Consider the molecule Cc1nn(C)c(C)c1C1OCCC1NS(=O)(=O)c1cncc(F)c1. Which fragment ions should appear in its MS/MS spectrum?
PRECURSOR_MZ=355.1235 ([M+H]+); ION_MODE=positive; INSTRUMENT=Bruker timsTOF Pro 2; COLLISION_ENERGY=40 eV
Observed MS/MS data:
82.0664 3
84.0451 57 C4H6NO+
96.0252 9 C5H3FN+
111.0923 100 C6H11N2+
123.0921 7 C7H11N2+
124.0994 5 C7H12N2+
137.1079 8
139.0873 44
151.0872 2 C8H11N2O+
164.1190 5
177.0133 2
Ion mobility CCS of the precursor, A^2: 178.8
